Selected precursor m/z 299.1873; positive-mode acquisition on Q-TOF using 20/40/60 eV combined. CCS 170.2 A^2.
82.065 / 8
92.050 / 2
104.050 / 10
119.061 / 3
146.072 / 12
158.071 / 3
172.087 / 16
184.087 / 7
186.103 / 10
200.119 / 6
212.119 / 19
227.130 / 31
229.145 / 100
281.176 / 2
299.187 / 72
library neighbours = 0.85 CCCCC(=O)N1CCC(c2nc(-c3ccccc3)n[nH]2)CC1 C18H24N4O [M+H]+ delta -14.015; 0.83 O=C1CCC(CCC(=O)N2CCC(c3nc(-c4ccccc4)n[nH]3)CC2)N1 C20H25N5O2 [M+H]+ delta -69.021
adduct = [M+H]+
neutral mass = 298.1794
candidate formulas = C17H22N4O (+2.2 ppm), C13H27FO6 (+2.9 ppm), C9H26N6O3S (+4.4 ppm), C16H26O5 (+6.7 ppm), C12H28FN2O3P (-7.2 ppm); 17 CHNOPSFCl formulas within 10 ppm
formula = C17H22N4O
fragments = 229.145 C13H17N4+; 227.130 C13H15N4+; 212.119 C13H14N3+
smiles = CCCC(=O)N1CCC(c2nc(-c3ccccc3)n[nH]2)CC1
